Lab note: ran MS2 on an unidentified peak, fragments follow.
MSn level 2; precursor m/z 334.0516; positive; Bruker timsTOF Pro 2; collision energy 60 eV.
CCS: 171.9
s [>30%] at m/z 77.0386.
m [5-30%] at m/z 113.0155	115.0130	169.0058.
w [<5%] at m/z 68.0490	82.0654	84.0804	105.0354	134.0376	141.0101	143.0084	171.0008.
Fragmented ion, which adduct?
[M+H]+
Give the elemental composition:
C13H16ClNO5S
Connectivity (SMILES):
Cc1c(Cl)cc(S(=O)(=O)N2CCCC(O)C2)cc1C(=O)O
Best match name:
3-chloro-5-{[(3R)-3-hydroxypiperidin-1-yl]sulfonyl}-2-methylbenzoic acid
